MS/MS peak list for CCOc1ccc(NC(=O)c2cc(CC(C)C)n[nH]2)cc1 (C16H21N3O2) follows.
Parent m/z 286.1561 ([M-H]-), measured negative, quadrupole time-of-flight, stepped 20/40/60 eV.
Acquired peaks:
107.0382 20 C6H5NO-
123.0925 6 C7H11N2-
131.0377 11 C8H5NO-
134.0245 3 C7H4NO2-
257.1174 100 C14H15N3O2-
286.1566 80 C16H20N3O2-
Ion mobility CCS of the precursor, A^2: 180.9
